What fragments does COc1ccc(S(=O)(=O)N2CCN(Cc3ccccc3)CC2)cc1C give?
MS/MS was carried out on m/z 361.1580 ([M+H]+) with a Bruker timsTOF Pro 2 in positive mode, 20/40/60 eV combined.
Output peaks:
65.0388  2; 83.0606  8; 84.0679  4; 91.0544  100; 120.0811  2; 134.0970  18; 175.1238  3; 176.1306  2; 361.1588  71
Collision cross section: 187.2
